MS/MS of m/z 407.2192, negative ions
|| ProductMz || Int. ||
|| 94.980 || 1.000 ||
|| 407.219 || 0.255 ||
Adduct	[M-H]-
Formula	C22H28N6O2
Precursor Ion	C22H27N6O2-
Instrument	Orbitrap ID-X
Collision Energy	NCE 20
